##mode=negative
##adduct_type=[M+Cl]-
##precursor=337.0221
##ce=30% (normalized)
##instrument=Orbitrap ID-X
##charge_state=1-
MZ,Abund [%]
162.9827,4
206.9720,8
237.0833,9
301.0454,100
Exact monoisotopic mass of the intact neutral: 302.0525. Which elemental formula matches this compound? C15H11FN2O2S. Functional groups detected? aniline nitrogen; sulfonamide; benzene ring; pyridine; aryl fluoride. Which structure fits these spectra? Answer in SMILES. O=S(=O)(Nc1cccc(F)c1)c1ccc2ncccc2c1. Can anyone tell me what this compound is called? N-(3-fluorophenyl)quinoline-6-sulfonamide.
